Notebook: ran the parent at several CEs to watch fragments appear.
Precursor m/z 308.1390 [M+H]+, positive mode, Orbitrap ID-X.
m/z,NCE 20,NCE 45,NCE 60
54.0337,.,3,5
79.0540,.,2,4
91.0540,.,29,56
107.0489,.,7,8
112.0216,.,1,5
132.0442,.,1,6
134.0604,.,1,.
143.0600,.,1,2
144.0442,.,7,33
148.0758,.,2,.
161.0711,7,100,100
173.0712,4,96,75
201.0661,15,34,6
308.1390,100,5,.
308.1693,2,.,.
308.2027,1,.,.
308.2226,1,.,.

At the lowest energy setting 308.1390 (C18H18N3O2+) is the base peak; at the highest, 161.0711 (C9H9N2O+) is.
{"formula": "C18H17N3O2", "smiles": "Cc1nc(OCC(=O)NCc2ccccc2)c2ccccc2n1"}
